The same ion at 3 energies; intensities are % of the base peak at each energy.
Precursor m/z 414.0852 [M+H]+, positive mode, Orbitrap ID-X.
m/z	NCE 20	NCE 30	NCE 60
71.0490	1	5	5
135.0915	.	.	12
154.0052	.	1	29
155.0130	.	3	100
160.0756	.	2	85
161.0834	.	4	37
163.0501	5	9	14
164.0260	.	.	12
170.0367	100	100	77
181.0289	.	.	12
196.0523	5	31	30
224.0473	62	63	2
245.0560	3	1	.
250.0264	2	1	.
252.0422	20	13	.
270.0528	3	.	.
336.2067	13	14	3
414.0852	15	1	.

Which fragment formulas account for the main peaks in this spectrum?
224.0473 C11H11ClNO2+, 196.0523 C10H11ClNO+, 170.0367 C8H9ClNO+, 164.0260 C9H7ClN+, 163.0501 C8H7N2O2+, 160.0756 C10H10NO+, 154.0052 C7H5ClNO+
What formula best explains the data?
C20H16ClN3O5
Resolved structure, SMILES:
COc1ccc(Cl)cc1N1CC(c2nc(-c3ccc4c(c3)OCO4)no2)CC1=O
